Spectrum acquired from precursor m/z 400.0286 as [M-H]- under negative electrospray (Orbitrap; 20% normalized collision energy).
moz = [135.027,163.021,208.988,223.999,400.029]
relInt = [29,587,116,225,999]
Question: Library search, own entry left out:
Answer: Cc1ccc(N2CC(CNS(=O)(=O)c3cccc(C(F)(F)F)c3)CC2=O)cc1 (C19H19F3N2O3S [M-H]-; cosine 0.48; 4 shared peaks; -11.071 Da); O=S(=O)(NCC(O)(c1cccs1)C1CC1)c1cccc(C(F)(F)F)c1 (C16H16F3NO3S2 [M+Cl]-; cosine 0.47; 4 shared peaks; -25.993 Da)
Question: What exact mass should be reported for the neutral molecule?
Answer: 401.0367
Question: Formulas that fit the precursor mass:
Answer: C17H14F3NO3S2 (-2.1 ppm), C17H12ClN5O3S (+2.3 ppm), C9H22Cl2N3O6PS (+3.7 ppm), C10H19F3NO6PS2 (+3.8 ppm); 110 CHNOPSFCl formulas within 5 ppm
Question: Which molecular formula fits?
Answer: C17H14F3NO3S2
Question: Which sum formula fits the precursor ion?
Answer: C17H13F3NO3S2-
Question: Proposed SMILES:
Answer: c1ccc(C(CNS(=O)(=O)c2cccc(C(F)(F)F)c2)c2ccsc2)o1
